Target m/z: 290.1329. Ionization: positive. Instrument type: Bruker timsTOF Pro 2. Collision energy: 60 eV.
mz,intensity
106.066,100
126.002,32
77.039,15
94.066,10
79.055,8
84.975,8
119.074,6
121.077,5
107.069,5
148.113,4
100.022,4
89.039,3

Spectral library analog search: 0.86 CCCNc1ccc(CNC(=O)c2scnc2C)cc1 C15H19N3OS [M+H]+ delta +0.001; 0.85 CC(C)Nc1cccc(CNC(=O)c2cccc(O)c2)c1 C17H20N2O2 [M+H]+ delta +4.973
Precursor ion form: [M+H]+
Neutral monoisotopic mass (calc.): 289.1249
What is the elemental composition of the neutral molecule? C15H19N3OS
Product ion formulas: 148.113 C10H14N+; 126.002 C5H4NOS+; 121.077 C7H9N2+; 119.074 C8H9N+; 106.066 C7H8N+; 94.066 C6H8N+; 79.055 C6H7+; 77.039 C6H5+
Which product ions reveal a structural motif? 77.039 = phenyl
Molecular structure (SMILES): CCCNc1ccc(CNC(=O)c2csnc2C)cc1
